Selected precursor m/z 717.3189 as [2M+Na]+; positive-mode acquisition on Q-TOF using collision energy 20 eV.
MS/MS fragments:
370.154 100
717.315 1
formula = C18H22FN3O3
